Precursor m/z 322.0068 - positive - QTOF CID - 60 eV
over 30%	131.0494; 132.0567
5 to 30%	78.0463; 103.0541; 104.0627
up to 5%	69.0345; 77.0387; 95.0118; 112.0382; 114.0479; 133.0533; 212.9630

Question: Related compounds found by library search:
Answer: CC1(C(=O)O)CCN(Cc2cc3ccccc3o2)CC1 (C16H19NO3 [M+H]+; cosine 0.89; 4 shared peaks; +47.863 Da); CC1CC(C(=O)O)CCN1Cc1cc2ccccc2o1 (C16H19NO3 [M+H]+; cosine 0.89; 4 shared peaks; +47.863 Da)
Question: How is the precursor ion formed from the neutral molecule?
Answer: [M+H]+
Question: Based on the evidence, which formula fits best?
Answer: C14H12BrNO3
Question: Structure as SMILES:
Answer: O=C(NC1CCOc2c(Br)cccc21)c1ccoc1
